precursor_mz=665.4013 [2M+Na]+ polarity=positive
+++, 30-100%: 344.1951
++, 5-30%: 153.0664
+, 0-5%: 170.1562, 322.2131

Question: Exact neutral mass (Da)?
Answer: 321.2052
Question: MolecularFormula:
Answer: C17H27N3O3
Question: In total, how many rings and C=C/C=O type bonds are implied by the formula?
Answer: 6
Question: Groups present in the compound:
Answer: urea
Question: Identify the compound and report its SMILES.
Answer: Cc1cc(CCNC(=O)N2CC3(CCOCC3)C2C(C)C)on1
Question: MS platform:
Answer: Bruker timsTOF Pro 2
Question: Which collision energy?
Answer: 20/40/60 eV combined
Question: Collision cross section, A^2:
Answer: 255.7
